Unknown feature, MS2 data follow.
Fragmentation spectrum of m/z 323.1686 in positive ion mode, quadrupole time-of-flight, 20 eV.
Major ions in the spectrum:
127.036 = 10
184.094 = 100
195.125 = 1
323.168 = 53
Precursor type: [M+H]+. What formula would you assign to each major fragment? 184.094 C10H12F2N+; 127.036 C7H5F2+. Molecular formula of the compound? C16H20F2N4O. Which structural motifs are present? amide; tertiary amine; benzene ring; pyrazole; aryl fluoride. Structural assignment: CCN(CC(=O)Nc1c(C)n[nH]c1C)Cc1c(F)cccc1F. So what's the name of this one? 2-{[(2,6-difluorophenyl)methyl](ethyl)amino}-N-(3,5-dimethyl-1H-pyrazol-4-yl)acetamide.
